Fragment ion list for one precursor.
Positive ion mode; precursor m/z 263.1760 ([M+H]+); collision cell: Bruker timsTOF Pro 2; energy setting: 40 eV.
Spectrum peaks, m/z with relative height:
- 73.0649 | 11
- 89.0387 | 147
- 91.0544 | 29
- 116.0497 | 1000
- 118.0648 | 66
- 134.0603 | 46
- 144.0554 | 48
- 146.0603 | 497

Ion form [M+H]+; neutral M computed as 263.1760 - 1.0073 = 262.1687.
Mass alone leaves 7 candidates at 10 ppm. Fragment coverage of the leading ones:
C15H22N2O2 +2.3 ppm, 94%
C13H27O3P -4.0 ppm, 1%
C14H27ClO2 -4.7 ppm, 1%
C8H19FN8O +8.2 ppm, 34%
Best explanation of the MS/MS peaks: C15H22N2O2 (+2.3 ppm, RDBE 6).
Explaining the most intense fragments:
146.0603 C9H8NO+, loss of C6H15NO
144.0554 C10H8O+, loss of C5H15N2O
134.0603 C8H8NO+, loss of C7H15NO
118.0648 C8H8N+, loss of C7H15NO2
116.0497 C8H6N+, loss of C7H17NO2
89.0387 C7H5+, loss of C8H18N2O2
Cleaved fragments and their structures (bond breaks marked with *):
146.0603 *Cc1ccc(C#N)cc1OC
134.0603 *c1ccc(C#N)cc1OC
118.0648 *Cc1ccc(C#N)cc1*
116.0497 *Cc1ccc(C#N)cc1*
Top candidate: 4-{[ethyl(1-hydroxy-2-methylpropan-2-yl)amino]methyl}-3-methoxybenzonitrile, C15H22N2O2, SMILES CCN(Cc1ccc(C#N)cc1OC)C(C)(C)CO
